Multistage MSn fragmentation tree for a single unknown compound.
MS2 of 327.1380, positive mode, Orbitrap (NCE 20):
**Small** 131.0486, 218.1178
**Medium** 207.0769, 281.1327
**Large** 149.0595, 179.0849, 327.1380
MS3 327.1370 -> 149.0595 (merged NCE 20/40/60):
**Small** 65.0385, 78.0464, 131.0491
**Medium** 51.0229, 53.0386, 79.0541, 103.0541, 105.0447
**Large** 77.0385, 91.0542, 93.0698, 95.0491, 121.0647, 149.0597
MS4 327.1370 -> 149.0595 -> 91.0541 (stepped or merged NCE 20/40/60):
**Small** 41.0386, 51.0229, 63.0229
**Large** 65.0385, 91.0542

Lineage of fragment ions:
C15H23N2O4S+ -(C6H14N2O2S)-> C9H9O2+ -(C2H2O2)-> C7H7+
Q: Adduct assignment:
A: [M+H]+
Q: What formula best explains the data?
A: C15H22N2O4S
Q: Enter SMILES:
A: c1ccc(C(C(=O)O)N2CCC(S(=O)(=O)NCC)C2)c(C)c1
